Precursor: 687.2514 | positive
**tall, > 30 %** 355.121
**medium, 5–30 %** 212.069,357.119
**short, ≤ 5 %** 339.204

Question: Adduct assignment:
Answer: [2M+Na]+
Question: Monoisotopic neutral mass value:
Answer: 332.1307
Question: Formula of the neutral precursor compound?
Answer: C16H20N4O2S
Question: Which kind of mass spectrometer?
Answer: Bruker timsTOF Pro 2
Question: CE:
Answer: stepped 20/40/60 eV
Question: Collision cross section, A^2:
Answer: 258.7
